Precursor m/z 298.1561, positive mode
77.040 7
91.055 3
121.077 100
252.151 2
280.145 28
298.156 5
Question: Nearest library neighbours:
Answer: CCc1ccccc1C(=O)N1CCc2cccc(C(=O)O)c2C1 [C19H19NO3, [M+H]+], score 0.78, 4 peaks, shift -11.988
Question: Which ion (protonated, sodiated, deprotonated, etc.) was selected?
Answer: [M+H]+
Question: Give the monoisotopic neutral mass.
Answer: 297.1477
Question: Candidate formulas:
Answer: C11H25Cl2N5 (+0.4 ppm), C12H22F3N3S (+0.6 ppm), C17H19N3O2 (+3.7 ppm), C12H19F4N3O (+8.1 ppm), C22H19N (-9.8 ppm); 22 CHNOPSFCl formulas within 10 ppm
Question: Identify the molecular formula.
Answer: C17H19N3O2
Question: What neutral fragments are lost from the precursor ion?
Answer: H2O (water) to 280.145
Question: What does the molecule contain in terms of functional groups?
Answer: carboxylic acid; aniline nitrogen; benzene ring; pyrazole
Question: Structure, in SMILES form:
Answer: O=C(O)c1cccc2c1CCCN2Cc1cc2n(n1)CCC2
Question: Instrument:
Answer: Bruker timsTOF Pro 2
Question: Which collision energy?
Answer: stepped 20/40/60 eV
Question: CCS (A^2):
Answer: 171.7
